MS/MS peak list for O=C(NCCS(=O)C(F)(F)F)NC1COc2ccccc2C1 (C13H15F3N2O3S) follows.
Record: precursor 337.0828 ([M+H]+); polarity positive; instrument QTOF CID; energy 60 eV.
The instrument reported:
> 105.070 100 <C8H9+>,
> 79.055 22,
> 103.055 21 <C8H7+>,
> 133.065 20,
> 77.039 20,
> 131.049 16 <C9H7O+>,
> 107.050 6,
> 93.025 6,
> 115.055 4,
> 91.055 2 <C7H7+>,
> 114.983 2
